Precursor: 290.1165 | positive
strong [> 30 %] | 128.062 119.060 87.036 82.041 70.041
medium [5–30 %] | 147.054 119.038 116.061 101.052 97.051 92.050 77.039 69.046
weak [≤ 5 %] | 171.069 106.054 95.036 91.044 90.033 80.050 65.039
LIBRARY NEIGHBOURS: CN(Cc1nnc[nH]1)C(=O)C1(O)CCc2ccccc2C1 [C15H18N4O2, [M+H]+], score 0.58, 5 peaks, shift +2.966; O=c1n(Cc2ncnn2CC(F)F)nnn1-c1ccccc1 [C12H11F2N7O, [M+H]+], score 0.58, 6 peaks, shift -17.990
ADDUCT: [M+H]+
FORMULA: C12H12FN7O
SMILES: O=c1n(Cc2ncnn2CCF)nnn1-c1ccccc1
INSTRUMENT: Bruker timsTOF Pro 2
COLLISION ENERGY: 60 eV
CCS: 164.6
